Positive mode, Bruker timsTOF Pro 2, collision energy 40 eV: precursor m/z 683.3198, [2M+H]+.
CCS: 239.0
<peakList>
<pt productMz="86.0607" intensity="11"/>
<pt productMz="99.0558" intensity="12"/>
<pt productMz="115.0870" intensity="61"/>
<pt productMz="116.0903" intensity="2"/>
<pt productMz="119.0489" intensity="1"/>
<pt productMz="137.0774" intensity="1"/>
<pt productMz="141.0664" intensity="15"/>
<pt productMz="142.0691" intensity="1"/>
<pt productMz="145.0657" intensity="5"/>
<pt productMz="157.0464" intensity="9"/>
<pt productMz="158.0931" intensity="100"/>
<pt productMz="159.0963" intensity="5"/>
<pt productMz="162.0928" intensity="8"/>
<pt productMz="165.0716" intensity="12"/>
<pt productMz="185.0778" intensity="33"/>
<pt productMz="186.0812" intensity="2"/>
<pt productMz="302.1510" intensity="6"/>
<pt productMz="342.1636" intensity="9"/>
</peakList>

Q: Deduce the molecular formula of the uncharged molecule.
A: C16H21F2N3O3
Q: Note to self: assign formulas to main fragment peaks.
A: 158.0931 C6H12N3O2+, 141.0664 C6H9N2O2+, 115.0870 C5H11N2O+, 99.0558 C4H7N2O+, 86.0607 C4H8NO+
Q: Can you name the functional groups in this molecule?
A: lactam; urea; benzene ring
Q: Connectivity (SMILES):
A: CCC(NC(=O)N1CCNC(=O)CC1)c1ccccc1OC(F)F
